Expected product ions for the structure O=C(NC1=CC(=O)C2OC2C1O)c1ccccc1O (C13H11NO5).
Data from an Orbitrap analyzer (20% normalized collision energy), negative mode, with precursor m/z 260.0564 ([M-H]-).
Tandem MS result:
41.998	3
93.034	10
95.014	4
96.045	5
112.040	5
118.030	8
122.024	43
123.008	59
136.040	100
137.024	83
140.035	68
198.056	2
242.045	39
260.056	40
